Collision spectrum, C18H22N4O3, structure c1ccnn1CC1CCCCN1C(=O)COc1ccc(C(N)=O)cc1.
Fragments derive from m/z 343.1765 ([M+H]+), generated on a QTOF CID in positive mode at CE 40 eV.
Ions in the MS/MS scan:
m/z 82.0662 32 (C5H8N+); 96.0815 15 (C6H10N+); 97.0892 80 (C6H11N+); 111.1048 9 (C7H13N+); 139.0998 100; 206.1291 10 (C11H16N3O+); 231.1261 9; 232.1337 24 (C14H18NO2+); 258.1135 9 (C15H16NO3+); 275.1398 24 (C15H19N2O3+).
CCS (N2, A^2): 173.2
